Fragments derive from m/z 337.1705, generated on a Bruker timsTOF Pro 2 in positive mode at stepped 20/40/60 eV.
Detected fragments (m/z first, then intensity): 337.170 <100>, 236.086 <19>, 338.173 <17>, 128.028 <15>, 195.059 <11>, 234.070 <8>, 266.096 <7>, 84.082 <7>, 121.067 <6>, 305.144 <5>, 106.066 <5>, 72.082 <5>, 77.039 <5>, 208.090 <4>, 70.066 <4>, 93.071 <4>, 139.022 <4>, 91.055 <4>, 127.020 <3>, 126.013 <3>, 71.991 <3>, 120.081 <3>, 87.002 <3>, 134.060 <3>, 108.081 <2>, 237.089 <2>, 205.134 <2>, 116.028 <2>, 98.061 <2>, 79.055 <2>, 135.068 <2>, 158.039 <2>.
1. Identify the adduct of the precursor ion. [M+H]+
2. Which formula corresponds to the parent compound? C16H24N4O2S
3. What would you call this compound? 6-[3-(methoxymethyl)-1,2,4-thiadiazol-5-yl]-1-(pyrrolidine-1-carbonyl)-6-azaspiro[2.5]octane
4. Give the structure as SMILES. COCc1nsc(N2CCC3(CC2)CC3C(=O)N2CCCC2)n1
